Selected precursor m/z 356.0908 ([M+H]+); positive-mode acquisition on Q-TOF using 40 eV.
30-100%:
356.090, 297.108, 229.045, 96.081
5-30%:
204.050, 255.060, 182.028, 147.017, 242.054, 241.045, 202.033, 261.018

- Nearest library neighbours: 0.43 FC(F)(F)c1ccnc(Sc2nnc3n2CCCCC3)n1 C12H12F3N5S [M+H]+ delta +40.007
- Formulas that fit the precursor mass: C13H12F3N7S (+2.3 ppm), C10H18F5N3OS2 (+6.7 ppm), C11H22Cl2F3N3S (-8.0 ppm), C13H18N5O3PS (-9.2 ppm); 109 CHNOPSFCl formulas within 10 ppm
- What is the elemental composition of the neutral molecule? C13H12F3N7S
- Canonical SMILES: FC(F)(F)c1cc(Sc2nnc3n2CCCCC3)n2ncnc2n1
